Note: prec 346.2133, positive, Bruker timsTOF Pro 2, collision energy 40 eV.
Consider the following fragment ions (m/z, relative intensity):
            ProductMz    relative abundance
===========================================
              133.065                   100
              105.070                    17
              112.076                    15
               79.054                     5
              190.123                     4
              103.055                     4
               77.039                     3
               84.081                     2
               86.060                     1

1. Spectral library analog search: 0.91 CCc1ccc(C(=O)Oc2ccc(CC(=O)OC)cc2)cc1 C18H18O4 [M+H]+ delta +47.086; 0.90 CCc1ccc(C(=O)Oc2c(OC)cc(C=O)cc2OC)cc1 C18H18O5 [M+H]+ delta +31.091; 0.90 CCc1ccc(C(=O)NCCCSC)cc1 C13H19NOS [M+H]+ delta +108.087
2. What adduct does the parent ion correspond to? [M+H]+
3. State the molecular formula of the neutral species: C19H27N3O3
4. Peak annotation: 190.123 C12H16NO+, 133.065 C9H9O+, 112.076 C6H10NO+, 105.070 C8H9+, 103.055 C8H7+, 79.054 C6H7+
5. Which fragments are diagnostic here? 84.081 = tetrahydropyridinium (piperidine type); 77.039 = phenyl
6. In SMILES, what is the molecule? CCc1ccc(C(=O)NC(C)CNC(=O)C2CCCC(=O)N2C)cc1
7. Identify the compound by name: N-[(2R)-2-[(4-ethylphenyl)formamido]propyl]-1-methyl-6-oxopiperidine-2-carboxamide
